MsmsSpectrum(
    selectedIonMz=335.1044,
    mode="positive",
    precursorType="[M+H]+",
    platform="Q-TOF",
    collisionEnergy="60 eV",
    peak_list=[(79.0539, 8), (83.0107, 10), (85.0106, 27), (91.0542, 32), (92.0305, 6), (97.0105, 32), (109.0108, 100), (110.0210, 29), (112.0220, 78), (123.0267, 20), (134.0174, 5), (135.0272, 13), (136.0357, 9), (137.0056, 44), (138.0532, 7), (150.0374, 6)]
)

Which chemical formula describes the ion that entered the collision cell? C14H18F3N2O2S+. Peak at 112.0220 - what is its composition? C5H6NS+. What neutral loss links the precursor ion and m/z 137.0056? C7H13F3N2O. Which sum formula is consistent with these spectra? C14H17F3N2O2S. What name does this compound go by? N-cyclopropyl-3-acetamido-3-(thiophen-2-yl)-N-(2,2,2-trifluoroethyl)propanamide. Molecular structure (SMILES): CC(=O)NC(CC(=O)N(CC(F)(F)F)C1CC1)c1cccs1.
